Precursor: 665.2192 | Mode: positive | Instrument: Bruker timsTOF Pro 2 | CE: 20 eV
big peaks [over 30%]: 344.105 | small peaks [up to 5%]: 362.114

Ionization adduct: [2M+Na]+
Empirical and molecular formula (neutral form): C15H19N3O3S
